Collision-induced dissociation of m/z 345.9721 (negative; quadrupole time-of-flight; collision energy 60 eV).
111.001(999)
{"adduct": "[M-H]-", "formula": "C13H11Cl2NO4S", "precursor_ion": "C13H10Cl2NO4S-", "fragments": "111.001 C6H4Cl-", "smiles": "COc1ccc(Cl)cc1S(=O)(=O)Nc1cc(Cl)ccc1O"}
